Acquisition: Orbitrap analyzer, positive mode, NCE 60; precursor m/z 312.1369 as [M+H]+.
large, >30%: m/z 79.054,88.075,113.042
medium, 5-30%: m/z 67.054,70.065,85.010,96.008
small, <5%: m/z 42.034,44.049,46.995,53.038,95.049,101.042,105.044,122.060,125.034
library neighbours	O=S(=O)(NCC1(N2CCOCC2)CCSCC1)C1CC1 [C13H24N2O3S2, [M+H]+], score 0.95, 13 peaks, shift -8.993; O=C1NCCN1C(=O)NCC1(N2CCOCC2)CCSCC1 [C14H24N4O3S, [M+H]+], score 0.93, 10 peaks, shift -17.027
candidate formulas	C9H22ClN7OS (+0.4 ppm), C12H23FNO5P (-0.5 ppm), C11H19F2N3O5 (+1.1 ppm), C12H23F2N3S2 (-1.7 ppm), C14H21N3O3S (-2.4 ppm); 16 CHNOPSFCl formulas within 5 ppm
formula	C14H21N3O3S
fragments	113.042 C6H9S+, 96.008 C4H2NO2+, 88.075 C4H10NO+, 85.010 C4H5S+, 70.065 C4H8N+
smiles	c1cnoc1C(=O)NCC1(N2CCOCC2)CCSCC1
